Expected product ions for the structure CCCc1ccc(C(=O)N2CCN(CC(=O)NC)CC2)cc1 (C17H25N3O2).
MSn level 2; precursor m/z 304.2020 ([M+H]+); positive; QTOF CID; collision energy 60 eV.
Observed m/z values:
77.0386 = 0.05 C6H5+; 91.0543 = 1.00 C7H7+; 103.0544 = 0.04 C8H7+; 104.0617 = 0.04 C8H8+; 115.0545 = 0.04 C9H7+; 117.0703 = 0.07 C9H9+; 119.0861 = 0.11 C9H11+; 147.0810 = 0.17 C10H11O+
CCS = 184.6
